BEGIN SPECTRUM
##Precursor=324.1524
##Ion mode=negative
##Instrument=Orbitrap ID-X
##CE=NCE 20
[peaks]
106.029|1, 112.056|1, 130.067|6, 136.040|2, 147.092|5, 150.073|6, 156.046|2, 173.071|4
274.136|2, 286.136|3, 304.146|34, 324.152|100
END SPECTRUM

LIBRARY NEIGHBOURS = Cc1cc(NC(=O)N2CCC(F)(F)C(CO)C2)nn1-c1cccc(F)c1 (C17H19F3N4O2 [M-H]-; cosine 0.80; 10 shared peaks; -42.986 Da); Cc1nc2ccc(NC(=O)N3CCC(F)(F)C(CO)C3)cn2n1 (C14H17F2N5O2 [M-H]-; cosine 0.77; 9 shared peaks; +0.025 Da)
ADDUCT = [M-H]-
NEUTRAL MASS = 325.1602
FORMULA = C16H21F2N3O2
PRECURSOR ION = C16H20F2N3O2-
SMILES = O=C(Nc1cnc2c(c1)CCCC2)N1CCC(F)(F)C(CO)C1
